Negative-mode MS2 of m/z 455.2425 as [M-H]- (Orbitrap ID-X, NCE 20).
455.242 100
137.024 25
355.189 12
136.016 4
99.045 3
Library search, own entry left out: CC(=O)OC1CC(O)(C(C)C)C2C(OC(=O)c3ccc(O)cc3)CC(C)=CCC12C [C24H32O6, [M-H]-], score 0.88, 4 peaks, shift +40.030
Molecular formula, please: C27H36O6
Interpreted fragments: 355.189 C22H27O4-, 137.024 C7H5O3-, 136.016 C7H4O3-
Molecule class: Sesquiterpenoids
What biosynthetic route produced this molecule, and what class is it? Terpenoids > Sesquiterpenoids
Moieties: ester; phenol; alcohol; benzene ring
Assigned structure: CC=C(C)C(=O)OC1C=C(C)CC(OC(=O)c2ccc(O)cc2)C2C1(C)CCC2(O)C(C)C
Genus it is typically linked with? Ferula
